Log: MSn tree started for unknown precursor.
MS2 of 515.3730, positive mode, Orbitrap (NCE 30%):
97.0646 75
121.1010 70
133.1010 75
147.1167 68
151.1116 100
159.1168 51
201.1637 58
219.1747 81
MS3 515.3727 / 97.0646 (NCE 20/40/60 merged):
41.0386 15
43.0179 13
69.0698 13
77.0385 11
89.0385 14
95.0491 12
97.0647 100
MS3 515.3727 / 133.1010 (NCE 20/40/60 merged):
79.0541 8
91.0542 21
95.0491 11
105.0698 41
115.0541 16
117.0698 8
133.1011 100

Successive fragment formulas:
C32H51O5+, minus C26H42O4 gives C6H9O+
C32H51O5+, minus C22H38O5 gives C10H13+
ADDUCT: [M+H-H2O]+
FORMULA: C32H52O6
NAME: alisol A 24-acetate
SMILES: CC(=O)OC(C(O)CC(C)C1=C2CC(O)C3C4(C)CCC(=O)C(C)(C)C4CCC3(C)C2(C)CC1)C(C)(C)O
REPORTED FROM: Phellodendron amurense, Alisma plantago-aquatica
